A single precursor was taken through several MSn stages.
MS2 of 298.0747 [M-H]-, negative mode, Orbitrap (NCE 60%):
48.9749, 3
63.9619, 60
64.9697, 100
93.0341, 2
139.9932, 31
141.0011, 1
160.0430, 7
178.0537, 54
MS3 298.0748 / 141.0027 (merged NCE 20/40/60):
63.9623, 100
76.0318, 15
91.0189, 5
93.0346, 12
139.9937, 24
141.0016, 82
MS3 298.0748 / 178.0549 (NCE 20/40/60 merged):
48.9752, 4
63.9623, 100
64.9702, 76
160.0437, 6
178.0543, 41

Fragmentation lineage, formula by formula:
C13H16NO5S-, minus C7H11NO3 gives C6H5O2S-
C13H16NO5S-, minus C7H4O2 gives C6H12NO3S-
FORMULA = C13H17NO5S
SMILES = OC(=O)c1ccc(S(=O)(=O)NCC2CCOCC2)cc1
